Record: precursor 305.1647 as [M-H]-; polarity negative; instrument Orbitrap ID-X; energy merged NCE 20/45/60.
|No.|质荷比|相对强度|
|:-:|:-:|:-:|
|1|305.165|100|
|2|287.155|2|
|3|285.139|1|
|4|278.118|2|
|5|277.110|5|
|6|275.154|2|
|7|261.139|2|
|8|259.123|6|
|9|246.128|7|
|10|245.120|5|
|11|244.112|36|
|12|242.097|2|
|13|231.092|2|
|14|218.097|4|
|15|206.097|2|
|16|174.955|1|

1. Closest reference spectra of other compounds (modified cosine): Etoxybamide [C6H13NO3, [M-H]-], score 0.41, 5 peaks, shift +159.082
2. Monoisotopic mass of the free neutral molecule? 306.1732
3. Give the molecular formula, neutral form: C20H22N2O
4. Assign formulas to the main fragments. 259.123 C18H15N2-, 246.128 C18H16N-, 244.112 C18H14N-
5. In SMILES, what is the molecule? OCCNC1CCCc2c1[nH]c1ccc(-c3ccccc3)cc21
6. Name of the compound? CASIN
